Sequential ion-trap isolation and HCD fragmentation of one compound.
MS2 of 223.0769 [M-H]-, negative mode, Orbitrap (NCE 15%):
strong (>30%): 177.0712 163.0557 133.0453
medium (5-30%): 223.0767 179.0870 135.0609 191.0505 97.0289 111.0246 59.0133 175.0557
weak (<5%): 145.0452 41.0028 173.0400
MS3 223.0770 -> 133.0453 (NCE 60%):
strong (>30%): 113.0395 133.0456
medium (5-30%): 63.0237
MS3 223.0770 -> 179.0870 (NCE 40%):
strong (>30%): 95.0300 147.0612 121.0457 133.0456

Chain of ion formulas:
C12H12FO3- -(C3H6O3)-> C9H6F-
C12H12FO3- -(CO2)-> C11H12FO-
formula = C12H13FO3
smiles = O=C(O)C1(c2ccc(F)cc2)CCOCC1
